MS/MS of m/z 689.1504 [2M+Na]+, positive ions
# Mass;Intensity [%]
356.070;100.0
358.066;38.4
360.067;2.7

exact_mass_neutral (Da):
333.0802
Formula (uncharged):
C14H20ClNO4S
Instrument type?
Bruker timsTOF Pro 2
Which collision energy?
20 eV
CCS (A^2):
261.6
